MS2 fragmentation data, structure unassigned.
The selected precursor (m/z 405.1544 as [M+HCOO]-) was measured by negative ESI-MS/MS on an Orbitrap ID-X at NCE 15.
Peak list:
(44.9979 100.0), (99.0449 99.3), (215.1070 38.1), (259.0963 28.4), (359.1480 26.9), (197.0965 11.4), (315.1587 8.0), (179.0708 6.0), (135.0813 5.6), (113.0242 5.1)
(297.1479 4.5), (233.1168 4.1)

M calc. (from [M+HCOO]-): 405.1544 - 44.9982 = 360.1562 Da
5 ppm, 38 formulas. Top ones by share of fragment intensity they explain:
C21H25FO2S +0.7 ppm, 100%
C14H17FN10O -2.5 ppm, 100%
C20H24O6 -3.0 ppm, 100%
Fragment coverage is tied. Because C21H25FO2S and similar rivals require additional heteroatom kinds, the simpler C20H24O6 is chosen (-3.0 ppm; RDBE 9).
Explained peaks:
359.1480 C20H23O6-, loss of formic acid from the adduct (CH2O2)
259.0963 C15H15O4-, loss of C6H10O4
215.1070 C14H15O2-, loss of C7H10O6
99.0449 C5H7O2-, loss of C16H18O6
44.9979 CHO2-, loss of C20H24O6
Matched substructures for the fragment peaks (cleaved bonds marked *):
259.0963 *C1C(C)=CC(=O)C=C(C)CC(O)C2C(=C)C(=O)OC12
99.0449 *OC(=O)C(C)=CC
The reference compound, C=C1C(=O)OC2C(OC(=O)C(C)=CC)C(C)=CC(=O)C=C(C)CC(O)C12, has the formula C20H24O6.
